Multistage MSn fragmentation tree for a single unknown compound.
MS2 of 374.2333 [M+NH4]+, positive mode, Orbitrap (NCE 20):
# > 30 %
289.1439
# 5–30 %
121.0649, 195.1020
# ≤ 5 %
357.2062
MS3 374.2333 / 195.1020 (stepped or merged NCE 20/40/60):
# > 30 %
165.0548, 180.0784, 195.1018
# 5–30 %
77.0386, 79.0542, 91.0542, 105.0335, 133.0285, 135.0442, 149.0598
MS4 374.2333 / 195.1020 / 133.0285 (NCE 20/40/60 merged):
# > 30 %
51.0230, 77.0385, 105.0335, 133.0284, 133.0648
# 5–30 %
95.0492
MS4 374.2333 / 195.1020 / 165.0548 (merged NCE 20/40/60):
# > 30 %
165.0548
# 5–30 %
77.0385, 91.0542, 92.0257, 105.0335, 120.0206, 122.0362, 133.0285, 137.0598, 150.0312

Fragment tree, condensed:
C22H32NO4+, minus C11H17NO gives C11H15O3+, minus C3H10O gives C8H5O2+
C22H32NO4+, minus C11H17NO gives C11H15O3+, minus C2H6 gives C9H9O3+
Top-ranked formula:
C22H28O4
Candidate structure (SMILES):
COc1cc(CCc2ccc(OCC=C(C)C)cc2)cc(OC)c1OC
